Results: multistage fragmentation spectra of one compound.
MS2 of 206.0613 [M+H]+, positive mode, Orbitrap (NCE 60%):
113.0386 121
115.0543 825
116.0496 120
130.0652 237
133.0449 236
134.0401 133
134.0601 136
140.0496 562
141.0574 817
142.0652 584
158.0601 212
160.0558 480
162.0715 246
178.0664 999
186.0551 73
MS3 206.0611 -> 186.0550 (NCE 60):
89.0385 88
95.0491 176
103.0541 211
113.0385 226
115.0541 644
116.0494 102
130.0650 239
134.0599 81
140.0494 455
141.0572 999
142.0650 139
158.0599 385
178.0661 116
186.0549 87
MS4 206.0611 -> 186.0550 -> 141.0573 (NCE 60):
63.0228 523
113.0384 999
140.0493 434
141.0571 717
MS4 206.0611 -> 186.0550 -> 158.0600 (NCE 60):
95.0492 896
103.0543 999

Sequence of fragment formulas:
C11H9FNO2+ -(FH)-> C11H8NO2+ -(CHO2)-> C10H7N+
C11H9FNO2+ -(FH)-> C11H8NO2+ -(CO)-> C10H8NO+
1. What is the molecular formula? C11H8FNO2
2. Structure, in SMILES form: OC(=O)c1cnc2c(F)cc(C)cc2c1
